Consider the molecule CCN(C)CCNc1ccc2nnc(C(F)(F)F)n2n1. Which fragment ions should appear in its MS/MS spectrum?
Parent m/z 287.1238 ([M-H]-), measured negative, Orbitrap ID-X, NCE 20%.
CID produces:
287.123 / 100
242.065 / 2
215.042 / 11
188.031 / 3
187.023 / 31
